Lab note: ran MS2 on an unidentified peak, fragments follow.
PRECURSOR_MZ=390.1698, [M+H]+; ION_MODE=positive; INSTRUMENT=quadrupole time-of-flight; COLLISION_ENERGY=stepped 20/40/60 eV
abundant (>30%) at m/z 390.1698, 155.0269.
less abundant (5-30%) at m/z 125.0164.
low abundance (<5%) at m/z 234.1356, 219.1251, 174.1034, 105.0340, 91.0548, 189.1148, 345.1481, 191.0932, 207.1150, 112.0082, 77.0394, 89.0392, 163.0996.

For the [M+H]+ case the neutral comes to 390.1698 - 1.0073 = 389.1625 Da.
Formula: C19H24ClN5O2, +1.7 ppm, RDBE 10 (one of 96 candidates at 10 ppm).
Annotated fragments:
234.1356 C11H16N5O+, loss of C8H9ClO
174.1034 C10H12N3+, loss of C9H13ClN2O2
155.0269 C8H8ClO+, loss of C11H17N5O
125.0164 C7H6Cl+, loss of C12H19N5O2; chlorobenzyl
105.0340 C7H5O+, loss of C12H20ClN5O
Substructure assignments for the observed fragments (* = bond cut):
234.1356 *NC1CCN(c2nc(C(N)=O)nc(C)c2C)C1
174.1034 *c1nc(C)c(C)c(N2CCC(*)C2)n1
155.0269 *Cc1ccc(Cl)c(OC)c1
125.0164 *Cc1ccc(Cl)c(*)c1
Name: 4-[(3R)-3-{[(4-chloro-3-methoxyphenyl)methyl]amino}pyrrolidin-1-yl]-5,6-dimethylpyrimidine-2-carboxamide; Formula: C19H24ClN5O2; SMILES: COc1cc(CNC2CCN(c3nc(C(N)=O)nc(C)c3C)C2)ccc1Cl
